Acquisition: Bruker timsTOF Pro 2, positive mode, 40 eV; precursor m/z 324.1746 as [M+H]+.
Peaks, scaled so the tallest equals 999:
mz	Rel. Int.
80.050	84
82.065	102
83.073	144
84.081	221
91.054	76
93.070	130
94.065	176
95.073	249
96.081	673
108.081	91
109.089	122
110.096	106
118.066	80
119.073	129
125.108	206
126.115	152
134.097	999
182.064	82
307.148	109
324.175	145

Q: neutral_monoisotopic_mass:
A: 323.1667
Q: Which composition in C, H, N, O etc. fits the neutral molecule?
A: C16H25N3O2S
Q: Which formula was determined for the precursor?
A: C16H26N3O2S+
Q: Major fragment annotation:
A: 134.097 C9H12N+, 125.108 C7H13N2+, 96.081 C6H10N+, 95.073 C6H9N+, 84.081 C5H10N+
Q: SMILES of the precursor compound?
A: Cc1ccc(S(=O)(=O)N2CCCC3CNCC32)cc1N(C)C
Q: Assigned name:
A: 5-[(4aS,7aS)-octahydro-1H-pyrrolo[3,4-b]pyridine-1-sulfonyl]-N,N,2-trimethylaniline
